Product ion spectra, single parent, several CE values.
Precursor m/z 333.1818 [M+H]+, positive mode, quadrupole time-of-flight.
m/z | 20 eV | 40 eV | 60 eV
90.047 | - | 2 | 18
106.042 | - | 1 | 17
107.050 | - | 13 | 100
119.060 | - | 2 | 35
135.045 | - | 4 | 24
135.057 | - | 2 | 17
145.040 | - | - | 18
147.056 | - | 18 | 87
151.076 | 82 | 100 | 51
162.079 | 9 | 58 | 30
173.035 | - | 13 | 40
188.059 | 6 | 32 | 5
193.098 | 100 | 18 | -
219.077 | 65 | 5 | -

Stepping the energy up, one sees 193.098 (C10H13N2O2+) lose its lead to 107.050 (C7H7O+).
fragments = 219.077 C11H11N2O3+, 193.098 C10H13N2O2+, 188.059 C10H8N2O2+, 173.035 C9H5N2O2+, 162.079 C9H10N2O+, 151.076 C9H11O2+, 147.056 C8H7N2O+, 145.040 C8H5N2O+
formula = C18H24N2O4
smiles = COc1ccc(Cc2noc(C3CCOC3C(C)C)n2)cc1OC
name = 3-[(3,4-dimethoxyphenyl)methyl]-5-[2-(propan-2-yl)oxolan-3-yl]-1,2,4-oxadiazole
